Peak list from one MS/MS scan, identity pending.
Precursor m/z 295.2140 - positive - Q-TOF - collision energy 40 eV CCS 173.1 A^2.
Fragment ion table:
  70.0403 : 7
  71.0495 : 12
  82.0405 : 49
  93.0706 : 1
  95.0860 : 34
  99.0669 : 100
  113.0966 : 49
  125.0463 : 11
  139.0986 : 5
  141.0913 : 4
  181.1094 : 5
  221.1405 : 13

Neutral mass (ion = [M+H]+): 295.2140 - 1.0073 = 294.2067 Da.
10 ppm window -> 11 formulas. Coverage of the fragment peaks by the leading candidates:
C13H31N2O3P -1.7 ppm, 87%
C15H26N4O2 +3.9 ppm, 100%
C8H23FN10O +9.1 ppm, 78%
C15H26N4O2 accounts for the largest share of fragment intensity and is selected (+3.9 ppm, RDBE 5).
The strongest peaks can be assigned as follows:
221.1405 C11H17N4O+, loss of C4H10O
113.0966 C7H13O+, loss of C8H14N4O
99.0669 C3H7N4+, loss of C12H20O2
95.0860 C7H11+, loss of C8H16N4O2
82.0405 C3H4N3+, loss of C12H23NO2
Bond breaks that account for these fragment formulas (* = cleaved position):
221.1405 *CCC(*)C(=O)NCc1ncnn1C(C)(C)C
113.0966 *C1CCCOC1CC
99.0669 *NCc1ncnn1*
82.0405 *Cc1ncnn1*
All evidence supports C15H26N4O2 with the connectivity CCC1OCCCC1C(=O)NCc1ncnn1C(C)(C)C.
